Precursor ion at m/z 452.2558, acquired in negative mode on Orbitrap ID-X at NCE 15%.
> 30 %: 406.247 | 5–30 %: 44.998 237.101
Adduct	[M+HCOO]-
Formula	C25H33N3O2
Class	Organic acids and derivatives / Carboxylic acids and derivatives
Smiles	CC(C)C1CCC(C(=O)NC(Cc2ccccc2)C(=O)NCc2cccnc2)CC1
Name	trans-N-[(2R)-1-oxo-3-phenyl-1-(pyridin-3-ylmethylamino)propan-2-yl]-4-propan-2-ylcyclohexane-1-carboxamide
